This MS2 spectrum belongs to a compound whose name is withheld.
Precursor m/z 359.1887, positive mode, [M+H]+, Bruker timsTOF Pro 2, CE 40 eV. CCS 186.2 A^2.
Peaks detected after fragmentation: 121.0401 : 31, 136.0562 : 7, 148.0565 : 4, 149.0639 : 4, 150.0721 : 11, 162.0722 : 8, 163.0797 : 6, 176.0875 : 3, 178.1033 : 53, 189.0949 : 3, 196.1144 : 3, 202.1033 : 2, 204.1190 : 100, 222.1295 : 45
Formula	C19H23FN4O2
Smiles	OC1CCN(c2ccc(F)cc2C(C)NC(=O)Nc2cccnc2)CC1
